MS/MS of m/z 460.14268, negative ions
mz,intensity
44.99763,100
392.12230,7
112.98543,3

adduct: [M+HCOO]-
formula: C17H26ClN5O3S
smiles: CN(c1ncc(Cl)cn1)C1CCN(C(=O)C2CCN(S(C)(=O)=O)CC2)CC1
instrument: Orbitrap ID-X
collision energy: 20% (normalized)
